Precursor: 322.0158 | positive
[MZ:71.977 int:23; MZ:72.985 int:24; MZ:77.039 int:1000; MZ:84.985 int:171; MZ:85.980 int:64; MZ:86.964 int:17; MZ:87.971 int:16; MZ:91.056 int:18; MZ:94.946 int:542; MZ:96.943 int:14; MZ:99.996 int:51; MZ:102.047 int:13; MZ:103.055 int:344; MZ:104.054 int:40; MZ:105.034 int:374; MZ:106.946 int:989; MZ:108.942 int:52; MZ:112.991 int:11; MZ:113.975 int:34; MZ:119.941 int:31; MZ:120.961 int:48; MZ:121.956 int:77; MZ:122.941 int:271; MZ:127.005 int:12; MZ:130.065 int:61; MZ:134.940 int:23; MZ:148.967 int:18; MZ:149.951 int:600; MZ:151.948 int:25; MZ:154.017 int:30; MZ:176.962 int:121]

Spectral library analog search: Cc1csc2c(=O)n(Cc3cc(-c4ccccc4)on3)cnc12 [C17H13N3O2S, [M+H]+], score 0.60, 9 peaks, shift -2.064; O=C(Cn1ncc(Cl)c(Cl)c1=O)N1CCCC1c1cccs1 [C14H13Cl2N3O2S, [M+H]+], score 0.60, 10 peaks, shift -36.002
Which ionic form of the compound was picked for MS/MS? [M+H]+
Formula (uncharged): C14H9Cl2N3O2
Peaks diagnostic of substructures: 77.039 = phenyl
Rings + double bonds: 11
In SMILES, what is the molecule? c1ccccc1-c1cc(Cn2ncc(Cl)c(Cl)c2=O)no1
Identify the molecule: 4,5-dichloro-2-[(5-phenyl-1,2-oxazol-3-yl)methyl]-2,3-dihydropyridazin-3-one
Which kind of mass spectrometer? Bruker timsTOF Pro 2
Energy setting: 60 eV
